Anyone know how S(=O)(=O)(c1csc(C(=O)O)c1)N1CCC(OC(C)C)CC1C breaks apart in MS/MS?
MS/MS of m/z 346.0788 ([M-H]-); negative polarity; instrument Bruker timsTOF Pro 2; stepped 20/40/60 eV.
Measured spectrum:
m/z 82.9970 15% (C4H3S-) / 94.0677 2% (C6H8N-) / 146.9574 17% (C4H3O2S2-) / 146.9624 4% / 161.9689 8% (C4H4NO2S2-) / 302.0901 100% (C13H20NO3S2-) / 304.0858 7%.
CCS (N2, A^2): 176.9
